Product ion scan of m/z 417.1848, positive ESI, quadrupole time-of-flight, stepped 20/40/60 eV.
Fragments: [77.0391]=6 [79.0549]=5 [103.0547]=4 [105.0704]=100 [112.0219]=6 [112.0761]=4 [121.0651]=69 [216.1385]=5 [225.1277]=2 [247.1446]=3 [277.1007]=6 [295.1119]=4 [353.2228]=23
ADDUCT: [M+H]+
NEUTRAL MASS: 416.1770
PRECURSOR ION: C22H29N2O4S+
FRAGMENTS: 277.1007 C14H17N2O2S+, 216.1385 C14H18NO+, 121.0651 C8H9O+, 112.0219 C5H6NS+, 105.0704 C8H9+, 103.0547 C8H7+, 79.0549 C6H7+, 77.0391 C6H5+
DIAGNOSTIC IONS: 121.0651 = methoxybenzyl, 77.0391 = phenyl
FORMULA: C22H28N2O4S
RDBE: 10
NAME: N-(4-methoxybenzyl)-1-[(2-methylbenzyl)sulfonyl]piperidine-4-carboxamide
SMILES: COc1ccc(CNC(=O)C2CCN(S(=O)(=O)Cc3ccccc3C)CC2)cc1
